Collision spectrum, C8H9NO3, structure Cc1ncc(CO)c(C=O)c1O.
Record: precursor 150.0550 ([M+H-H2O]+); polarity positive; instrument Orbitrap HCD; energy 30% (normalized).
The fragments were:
small peaks	99.011
mid-size peaks	53.038	65.038	106.065 [C7H8N+]	109.015
big peaks	67.054	94.065 [C6H8N+]	122.060 [C7H8NO+]	150.055 [C8H8NO2+]
